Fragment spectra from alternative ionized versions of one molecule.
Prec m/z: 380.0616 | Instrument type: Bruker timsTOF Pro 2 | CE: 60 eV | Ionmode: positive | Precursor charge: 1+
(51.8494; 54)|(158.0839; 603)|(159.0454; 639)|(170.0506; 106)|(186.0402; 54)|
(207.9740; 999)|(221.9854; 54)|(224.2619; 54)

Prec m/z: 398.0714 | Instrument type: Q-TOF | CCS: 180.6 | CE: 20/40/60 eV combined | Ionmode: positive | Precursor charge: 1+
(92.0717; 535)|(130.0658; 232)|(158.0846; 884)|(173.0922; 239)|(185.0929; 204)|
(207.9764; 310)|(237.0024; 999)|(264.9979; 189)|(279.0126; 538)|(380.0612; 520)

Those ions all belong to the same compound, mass 397.0649 from 380.0616 as [M+H-H2O]+, 397.0641 from 398.0714 as [M+H]+.
{"formula": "C16H20BrN3O4", "fragments": "from the [M+H]+ precursor, 380.0612 C16H19BrN3O3+, 279.0126 C12H12BrN2O+, 237.0024 C10H10BrN2+, 207.9764 C9H7BrN+, 92.0717 C3H10NO2+", "smiles": "CC(=O)NC(Cc1c[nH]c2ccc(Br)cc12)C(=O)NC(CO)CO"}
